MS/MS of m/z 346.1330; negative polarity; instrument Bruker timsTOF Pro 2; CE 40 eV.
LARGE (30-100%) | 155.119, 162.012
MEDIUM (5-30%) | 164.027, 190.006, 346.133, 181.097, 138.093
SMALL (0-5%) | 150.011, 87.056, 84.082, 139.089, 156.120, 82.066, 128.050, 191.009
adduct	[M-H]-
formula	C18H22ClN3O2
smiles	CC(NC(=O)Cc1c[nH]c2cc(Cl)ccc12)C(=O)NC1CCCC1
